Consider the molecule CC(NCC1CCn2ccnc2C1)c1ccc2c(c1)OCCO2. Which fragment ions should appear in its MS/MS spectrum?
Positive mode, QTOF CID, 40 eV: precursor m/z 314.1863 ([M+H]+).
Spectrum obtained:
Mass|int
91.0549|124
107.0503|30
119.0499|57
135.0452|27
135.0913|136
152.1187|150
163.0759|999
CCS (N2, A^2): 169.4
